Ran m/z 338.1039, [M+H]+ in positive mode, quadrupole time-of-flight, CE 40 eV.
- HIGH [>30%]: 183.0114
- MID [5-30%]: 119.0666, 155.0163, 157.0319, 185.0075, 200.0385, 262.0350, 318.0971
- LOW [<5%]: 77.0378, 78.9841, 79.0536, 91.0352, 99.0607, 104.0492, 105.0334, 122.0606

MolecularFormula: C14H18F3NO3S. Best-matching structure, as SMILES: CC(C)(C)C(NC(=O)c1cccc(S(C)(=O)=O)c1)C(F)(F)F.
